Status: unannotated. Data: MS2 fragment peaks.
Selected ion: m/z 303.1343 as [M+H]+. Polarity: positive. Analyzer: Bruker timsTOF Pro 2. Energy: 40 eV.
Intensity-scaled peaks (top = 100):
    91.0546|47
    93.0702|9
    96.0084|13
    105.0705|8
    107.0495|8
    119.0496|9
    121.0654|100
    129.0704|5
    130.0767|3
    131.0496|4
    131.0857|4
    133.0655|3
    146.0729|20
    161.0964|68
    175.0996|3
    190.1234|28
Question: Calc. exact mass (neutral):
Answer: 302.1267
Question: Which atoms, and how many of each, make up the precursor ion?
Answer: C16H19N2O4+
Question: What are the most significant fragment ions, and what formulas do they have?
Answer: 161.0964 C11H13O+; 121.0654 C8H9O+; 91.0546 C7H7+
Question: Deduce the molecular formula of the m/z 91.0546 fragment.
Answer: C7H7+
Question: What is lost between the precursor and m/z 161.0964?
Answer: C5H6N2O3
Question: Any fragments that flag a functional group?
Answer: 91.0546 = benzyl/tropylium
Question: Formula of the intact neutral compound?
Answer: C16H18N2O4
Question: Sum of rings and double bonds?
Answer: 9
Question: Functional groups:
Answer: carboxylic acid, methoxy, tertiary amine, benzene ring, pyrrolidine
Question: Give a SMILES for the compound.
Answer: COc1ccccc1C1CCCN1Cc1nc(C(=O)O)co1
